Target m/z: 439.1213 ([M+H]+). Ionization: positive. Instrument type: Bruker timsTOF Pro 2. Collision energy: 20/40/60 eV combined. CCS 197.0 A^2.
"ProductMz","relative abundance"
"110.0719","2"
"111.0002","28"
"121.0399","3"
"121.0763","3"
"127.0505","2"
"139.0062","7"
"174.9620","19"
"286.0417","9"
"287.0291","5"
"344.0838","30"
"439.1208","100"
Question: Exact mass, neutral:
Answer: 438.1129
Question: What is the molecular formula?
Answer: C19H23ClN4O4S
Question: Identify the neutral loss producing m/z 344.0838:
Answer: C5H5NO
Question: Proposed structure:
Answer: COCCN(C(=O)N1CCN(S(=O)(=O)c2ccccc2Cl)CC1)c1ccncc1
